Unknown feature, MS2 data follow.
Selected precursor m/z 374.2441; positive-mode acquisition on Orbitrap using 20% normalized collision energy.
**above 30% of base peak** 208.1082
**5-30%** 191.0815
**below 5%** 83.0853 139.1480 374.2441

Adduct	[M+H]+
Neutral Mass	373.2365
Precursor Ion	C21H32N3O3+
Fragments	208.1082 C10H14N3O2+; 191.0815 C10H11N2O2+; 83.0853 C6H11+
Formula	C21H31N3O3
Rdbe	8
Groups	methoxy, primary amine, benzene ring, imidazole
Smiles	COc1ccc2c(c1)n(CCN)c(=O)n2C(=O)C1CC(C)CCC1C(C)C
